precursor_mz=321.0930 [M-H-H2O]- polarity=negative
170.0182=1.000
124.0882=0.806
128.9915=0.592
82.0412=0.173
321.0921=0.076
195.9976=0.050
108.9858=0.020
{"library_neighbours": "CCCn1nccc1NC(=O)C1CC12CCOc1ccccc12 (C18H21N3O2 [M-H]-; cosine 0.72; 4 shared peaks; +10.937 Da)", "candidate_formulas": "C16H22ClN2O2P (+0.3 ppm), C15H18ClFN4O2 (+1.8 ppm), C13H17ClF4N4 (+9.0 ppm); 82 CHNOPSFCl formulas within 10 ppm", "formula": "C15H18ClFN4O2", "fragments": "195.9976 C9H4ClFNO-; 170.0182 C8H6ClFN-; 128.9915 C6H3ClF-; 124.0882 C6H10N3-; 82.0412 C3H4N3-", "smiles": "C(CC)n1nccc1NC(=O)NC(CO)c1ccc(Cl)c(F)c1", "instrument": "Bruker timsTOF Pro 2", "collision_energy": "20 eV", "ccs": "177.9"}
